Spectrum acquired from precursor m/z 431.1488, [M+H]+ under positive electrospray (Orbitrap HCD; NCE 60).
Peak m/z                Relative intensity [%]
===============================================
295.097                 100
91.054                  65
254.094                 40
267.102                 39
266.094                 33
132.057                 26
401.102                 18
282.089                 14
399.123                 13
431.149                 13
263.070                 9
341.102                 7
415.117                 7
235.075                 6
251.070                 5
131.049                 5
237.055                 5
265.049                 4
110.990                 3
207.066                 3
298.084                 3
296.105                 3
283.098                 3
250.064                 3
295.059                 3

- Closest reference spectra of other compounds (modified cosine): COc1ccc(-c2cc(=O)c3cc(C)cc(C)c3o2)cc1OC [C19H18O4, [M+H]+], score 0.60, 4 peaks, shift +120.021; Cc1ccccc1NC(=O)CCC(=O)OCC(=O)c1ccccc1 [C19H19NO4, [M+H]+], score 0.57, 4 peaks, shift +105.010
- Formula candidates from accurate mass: C26H22O6 (-0.3 ppm), C16H20F2N6O6 (+0.7 ppm), C24H22ClF3N2 (-1.9 ppm); 111 CHNOPSFCl formulas within 5 ppm
- Molecular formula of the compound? C26H22O6
- Major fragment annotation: 295.097 C18H15O4+, 267.102 C17H15O3+, 266.094 C17H14O3+, 254.094 C16H14O3+, 91.054 C7H7+
- Characteristic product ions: 91.054 = benzyl/tropylium
- What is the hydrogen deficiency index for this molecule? 16
- Class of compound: Phenylpropanoids and polyketides / Isoflavonoids
- Propose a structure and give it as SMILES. COc1ccccc1-c1c(C)oc2cc(OCC(=O)OCc3ccccc3)ccc2c1=O
